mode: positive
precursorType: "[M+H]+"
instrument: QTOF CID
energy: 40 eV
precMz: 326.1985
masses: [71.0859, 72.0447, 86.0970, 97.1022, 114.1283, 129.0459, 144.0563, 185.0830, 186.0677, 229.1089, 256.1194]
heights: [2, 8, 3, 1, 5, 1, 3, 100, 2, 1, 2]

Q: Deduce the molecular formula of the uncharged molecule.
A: C18H23N5O
Q: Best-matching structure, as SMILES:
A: CCC(C)(C)NC(=O)C(C)n1c(C)nnc1-c1cccc(C#N)c1
